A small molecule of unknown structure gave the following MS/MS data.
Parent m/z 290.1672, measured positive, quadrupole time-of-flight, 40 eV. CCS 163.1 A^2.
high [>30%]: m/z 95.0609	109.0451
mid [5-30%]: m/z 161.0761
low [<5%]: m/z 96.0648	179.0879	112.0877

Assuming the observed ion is [M+H]+, M is 290.1672 - 1.0073 = 289.1599 Da.
Formula: C16H20FN3O, +3.1 ppm, RDBE 8 (one of 13 candidates at 10 ppm).
Peak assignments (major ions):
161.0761 C11H10F+, loss of C5H11N3O
109.0451 C7H6F+, loss of C9H15N3O; fluorobenzyl
95.0609 C5H7N2+, loss of C11H14FNO
Fragment-to-structure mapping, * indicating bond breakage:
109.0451 *Cc1cccc(F)c1
95.0609 *Cc1nc(C)c[nH]1
Formula C16H20FN3O - structure Cc1c[nH]c(CNC(=O)CC(C)Cc2cccc(F)c2)n1.
